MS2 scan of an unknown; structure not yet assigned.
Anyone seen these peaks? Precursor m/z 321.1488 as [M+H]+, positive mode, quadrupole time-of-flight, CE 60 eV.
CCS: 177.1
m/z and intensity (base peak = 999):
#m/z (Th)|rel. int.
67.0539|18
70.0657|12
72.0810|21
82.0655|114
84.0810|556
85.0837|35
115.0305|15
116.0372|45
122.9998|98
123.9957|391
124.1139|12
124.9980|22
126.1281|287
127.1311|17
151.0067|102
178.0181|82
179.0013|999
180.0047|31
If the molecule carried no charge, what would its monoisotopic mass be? 320.1404. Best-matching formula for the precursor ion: C16H22ClN4O+. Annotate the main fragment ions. 179.0013 C8H4ClN2O+; 151.0067 C7H4ClN2+; 126.1281 C8H16N+; 84.0810 C5H10N+; 82.0655 C5H8N+. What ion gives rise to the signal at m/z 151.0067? C7H4ClN2+. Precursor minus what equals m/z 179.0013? C8H18N2. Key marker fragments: 84.0810 = tetrahydropyridinium (piperidine type). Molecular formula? C16H21ClN4O. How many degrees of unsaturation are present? 8. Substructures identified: amide; tertiary amine; benzene ring; piperidine; pyrazole; aryl chloride. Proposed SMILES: CC(C)N1CCC(NC(=O)c2n[nH]c3ccc(Cl)cc23)CC1. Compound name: 5-chloro-N-[1-(propan-2-yl)piperidin-4-yl]-1H-indazole-3-carboxamide.
